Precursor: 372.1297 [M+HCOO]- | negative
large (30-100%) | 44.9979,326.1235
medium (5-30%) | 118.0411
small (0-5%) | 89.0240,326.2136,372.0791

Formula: C14H16F3N5O
Neutral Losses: CH2O2 (formic acid from the adduct) to 326.1235
Smiles: C(=O)(NC1CCN(CC(F)(F)F)CC1)c1cnn2ccncc12
Instrument: Orbitrap ID-X
Collision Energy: 20% (normalized)
